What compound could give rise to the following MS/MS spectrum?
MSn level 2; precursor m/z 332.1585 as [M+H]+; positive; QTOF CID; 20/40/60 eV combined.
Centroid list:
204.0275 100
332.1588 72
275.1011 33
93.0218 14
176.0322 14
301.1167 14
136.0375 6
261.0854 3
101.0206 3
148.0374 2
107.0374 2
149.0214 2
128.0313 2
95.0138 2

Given [M+H]+, one obtains M = 332.1585 - 1.0073 = 331.1512 Da.
Elemental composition C15H20F3N3O2 (+1.4 ppm, RDBE 6), picked from 43 formulas within 10 ppm.
Top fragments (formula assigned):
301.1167 C14H16F3N2O2+, loss of methylamine (CH5N)
275.1011 C12H14F3N2O2+, loss of C3H7N
204.0275 C8H5F3NO2+, loss of C7H16N2
176.0322 C7H5F3NO+, loss of C8H16N2O
Here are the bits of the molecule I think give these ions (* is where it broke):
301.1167 *C(C)CN(CC(*)C)C(=O)c1ccc(OCC(F)(F)F)nc1
204.0275 *C(=O)c1ccc(OCC(F)(F)F)nc1
176.0322 *c1ccc(OCC(F)(F)F)nc1
Confirmed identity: (2R,6S)-1,2,6-trimethyl-4-[6-(2,2,2-trifluoroethoxy)pyridine-3-carbonyl]piperazine, C15H20F3N3O2, CC1CN(C(=O)c2ccc(OCC(F)(F)F)nc2)CC(C)N1C
